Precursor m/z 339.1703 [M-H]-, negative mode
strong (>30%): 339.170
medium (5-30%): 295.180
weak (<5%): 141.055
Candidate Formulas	C15H33ClN2S2 (+0.6 ppm), C20H24N2O3 (-3.3 ppm), C13H29N2O6P (+3.7 ppm); 19 CHNOPSFCl formulas within 5 ppm
Formula	C20H24N2O3
Fragments	295.180 C19H23N2O-; 141.055 C7H9O3-
Smiles	CC(C)(CC(=O)O)CC(=O)Nc1cccc(CCc2ccncc2)c1
Instrument	Orbitrap ID-X
Collision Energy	NCE 20
